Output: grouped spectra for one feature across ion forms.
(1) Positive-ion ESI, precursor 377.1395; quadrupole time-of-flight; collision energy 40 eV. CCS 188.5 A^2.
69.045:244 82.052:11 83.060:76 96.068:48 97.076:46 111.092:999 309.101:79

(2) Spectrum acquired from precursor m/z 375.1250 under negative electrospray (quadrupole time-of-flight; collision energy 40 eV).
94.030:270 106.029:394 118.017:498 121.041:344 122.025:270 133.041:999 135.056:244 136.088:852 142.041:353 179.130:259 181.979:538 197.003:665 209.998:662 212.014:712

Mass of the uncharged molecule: 376.1322 from 377.1395 as [M+H]+, 376.1323 from 375.1250 as [M-H]-.
Question: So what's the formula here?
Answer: C16H20N6O3S
Question: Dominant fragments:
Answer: from the [M-H]- precursor, 209.998 C7H4N3O3S-, 197.003 C7H5N2O3S-, 136.088 C7H10N3-, 133.041 C7H5N2O-, 121.041 C6H5N2O-
Question: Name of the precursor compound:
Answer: 1-ethyl-2-(1H-imidazol-2-yl)-4-({3-methyl-[1,2]oxazolo[5,4-b]pyridin-5-yl}sulfonyl)piperazine
Question: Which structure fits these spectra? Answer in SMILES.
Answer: CCN1CCN(S(=O)(=O)c2cnc3onc(C)c3c2)CC1c1ncc[nH]1
